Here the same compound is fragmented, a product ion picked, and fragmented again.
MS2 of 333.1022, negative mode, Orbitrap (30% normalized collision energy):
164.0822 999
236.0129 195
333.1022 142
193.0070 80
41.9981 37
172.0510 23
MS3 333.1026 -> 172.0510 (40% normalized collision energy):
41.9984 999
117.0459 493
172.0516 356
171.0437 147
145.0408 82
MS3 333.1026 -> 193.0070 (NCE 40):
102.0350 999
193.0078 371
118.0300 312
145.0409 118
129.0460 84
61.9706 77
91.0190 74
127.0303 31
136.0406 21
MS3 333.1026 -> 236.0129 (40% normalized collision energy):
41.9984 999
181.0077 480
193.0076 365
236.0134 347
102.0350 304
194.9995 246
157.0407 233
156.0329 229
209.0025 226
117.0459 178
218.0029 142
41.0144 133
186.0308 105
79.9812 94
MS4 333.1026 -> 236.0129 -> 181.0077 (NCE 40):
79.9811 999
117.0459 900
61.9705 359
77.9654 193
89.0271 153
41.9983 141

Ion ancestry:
C15H17N4O3S- -(C7H12N2O)-> C8H5N2O2S-
C15H17N4O3S- -(C6H11N)-> C9H6N3O3S- -(C2HNO)-> C7H5N2O2S-
{"adduct": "[M-H]-", "formula": "C15H18N4O3S", "smiles": "CCC(C#N)(CC)c1nc(Cc2cccc(S(N)(=O)=O)c2)no1"}
